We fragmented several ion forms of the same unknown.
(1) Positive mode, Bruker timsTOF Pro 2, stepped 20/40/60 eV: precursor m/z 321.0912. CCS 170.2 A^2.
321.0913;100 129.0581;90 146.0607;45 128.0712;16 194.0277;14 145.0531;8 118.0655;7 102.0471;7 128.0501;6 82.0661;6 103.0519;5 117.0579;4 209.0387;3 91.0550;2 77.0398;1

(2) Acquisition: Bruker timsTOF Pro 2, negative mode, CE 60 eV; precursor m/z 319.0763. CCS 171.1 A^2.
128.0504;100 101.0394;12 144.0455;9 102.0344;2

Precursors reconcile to 320.0839 from 321.0912 as [M+H]+; 320.0836 from 319.0763 as [M-H]-.
Question: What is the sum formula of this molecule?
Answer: C15H16N2O4S
Question: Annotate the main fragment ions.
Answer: from the [M-H]- precursor, 128.0504 C9H6N-
Question: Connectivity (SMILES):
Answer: c1(S(=O)(=O)N2C(C)CCC2C(=O)O)cccc2cnccc12
